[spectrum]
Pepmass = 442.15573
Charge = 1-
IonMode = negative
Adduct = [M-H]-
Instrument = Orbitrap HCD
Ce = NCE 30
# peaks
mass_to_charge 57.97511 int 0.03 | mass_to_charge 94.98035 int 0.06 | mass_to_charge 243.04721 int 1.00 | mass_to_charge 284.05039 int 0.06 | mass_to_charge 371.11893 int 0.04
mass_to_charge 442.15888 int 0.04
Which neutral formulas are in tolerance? C21H25N5O4S (+0.6 ppm), C14H31ClN7O3PS (-1.2 ppm), C23H32Cl2FNS (+3.1 ppm); 100 CHNOPSFCl formulas within 5 ppm. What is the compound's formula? C21H25N5O4S. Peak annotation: 284.05039 C14H10N3O2S-. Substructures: amide; carbamate; thioether; benzene ring; indole; piperazine; pyrimidine. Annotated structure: CCOC(=O)N1CCN(C(=O)CSc2nc3c([nH]c4ccccc43)c(=O)n2CC)CC1.
